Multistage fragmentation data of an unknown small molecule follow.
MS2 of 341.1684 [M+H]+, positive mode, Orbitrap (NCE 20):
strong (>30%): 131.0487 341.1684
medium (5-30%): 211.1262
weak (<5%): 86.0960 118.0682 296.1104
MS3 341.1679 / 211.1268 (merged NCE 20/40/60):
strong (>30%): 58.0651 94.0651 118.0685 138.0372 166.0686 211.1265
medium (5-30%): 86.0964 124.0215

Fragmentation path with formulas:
C20H25N2OS+, minus C9H6O gives C11H19N2S+
formula: C20H24N2OS
smiles: N(C)(C)CCCSc1ccccc1NC(=O)C=Cc1ccccc1
name: Cinanserin
